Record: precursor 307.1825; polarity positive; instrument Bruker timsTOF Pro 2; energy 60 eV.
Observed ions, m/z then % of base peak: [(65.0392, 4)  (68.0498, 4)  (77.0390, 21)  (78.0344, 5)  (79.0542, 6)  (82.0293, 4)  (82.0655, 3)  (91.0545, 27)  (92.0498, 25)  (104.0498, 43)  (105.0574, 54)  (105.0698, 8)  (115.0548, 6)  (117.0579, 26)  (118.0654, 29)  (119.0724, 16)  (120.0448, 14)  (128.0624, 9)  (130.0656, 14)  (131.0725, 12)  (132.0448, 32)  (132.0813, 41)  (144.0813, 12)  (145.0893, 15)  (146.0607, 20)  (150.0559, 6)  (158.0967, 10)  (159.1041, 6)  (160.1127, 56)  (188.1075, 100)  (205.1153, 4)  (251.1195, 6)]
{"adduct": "[M+H]+", "candidate_formulas": "C10H23FN8S (+0.6 ppm), C17H23FN2O2 (+2.8 ppm), C20H22N2O (+6.6 ppm), C12H21F3N6 (-9.0 ppm); 19 CHNOPSFCl formulas within 10 ppm", "formula": "C17H23FN2O2", "diagnostic_ions": "77.0390 = phenyl", "smiles": "O=C(c1ccc(N2CCCCC2)cc1)N1CC(F)CC1CO"}
